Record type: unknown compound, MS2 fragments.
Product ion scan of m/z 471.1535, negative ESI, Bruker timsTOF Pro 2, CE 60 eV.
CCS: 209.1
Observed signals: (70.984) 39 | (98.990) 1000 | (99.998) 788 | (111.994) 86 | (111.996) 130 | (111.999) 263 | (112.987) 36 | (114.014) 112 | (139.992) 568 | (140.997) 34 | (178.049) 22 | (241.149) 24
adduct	[M+HCOO]-
formula	C22H26N4OS2
smiles	CC(NC(=O)CSc1nncn1CCc1cccs1)c1ccc2c(c1)CCCC2
